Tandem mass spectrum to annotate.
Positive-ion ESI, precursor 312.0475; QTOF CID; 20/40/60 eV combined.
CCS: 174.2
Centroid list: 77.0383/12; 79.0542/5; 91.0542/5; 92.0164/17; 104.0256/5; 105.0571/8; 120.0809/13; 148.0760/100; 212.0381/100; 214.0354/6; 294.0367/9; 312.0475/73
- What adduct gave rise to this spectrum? [M+H]+
- Formula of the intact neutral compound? C12H13N3O3S2
- Groups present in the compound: amide, sulfonamide, benzene ring, thiazole
- Report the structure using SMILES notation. CN(C)S(=O)(=O)c1ccc(C(=O)Nc2nccs2)cc1
